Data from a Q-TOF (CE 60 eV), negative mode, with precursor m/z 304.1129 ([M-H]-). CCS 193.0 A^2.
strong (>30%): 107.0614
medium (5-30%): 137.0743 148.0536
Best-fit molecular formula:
C15H19N3O2S
Precursor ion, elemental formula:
C15H18N3O2S-
Peak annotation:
107.0614 C6H7N2-
SMILES:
CCc1ccc(CNC(=O)c2c[nH]nc2C2CCOC2)s1
